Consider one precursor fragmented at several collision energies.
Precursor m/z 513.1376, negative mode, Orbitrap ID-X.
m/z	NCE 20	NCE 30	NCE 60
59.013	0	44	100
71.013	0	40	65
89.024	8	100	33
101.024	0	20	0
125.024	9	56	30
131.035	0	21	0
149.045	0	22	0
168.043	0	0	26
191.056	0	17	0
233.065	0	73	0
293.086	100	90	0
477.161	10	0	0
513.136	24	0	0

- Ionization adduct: [M+Cl]-
- Main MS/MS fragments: 233.065 C9H13O7-; 191.056 C7H11O6-; 168.043 C8H8O4-; 149.045 C5H9O5-; 131.035 C5H7O4-; 125.024 C6H5O3-; 101.024 C4H5O3-; 89.024 C3H5O3-
- Molecular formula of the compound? C20H30O13
- Class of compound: Carbohydrates and carbohydrate conjugates
- Annotated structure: COc1cc(OC2OC(COC3OCC(O)C(O)C3O)C(O)C(O)C2O)cc(OC)c1OC
